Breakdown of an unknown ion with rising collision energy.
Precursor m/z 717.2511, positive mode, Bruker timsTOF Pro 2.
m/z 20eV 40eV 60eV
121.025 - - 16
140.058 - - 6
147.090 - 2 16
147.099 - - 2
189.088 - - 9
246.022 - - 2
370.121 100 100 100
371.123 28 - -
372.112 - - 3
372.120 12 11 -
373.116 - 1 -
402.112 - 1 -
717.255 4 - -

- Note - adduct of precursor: [2M+Na]+
- Composition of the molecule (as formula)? C17H21N3O3S
- Annotated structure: c1(NS(=O)(=O)c2ccc3c(c2)CCC3)nnc(CC2CCCC2)o1
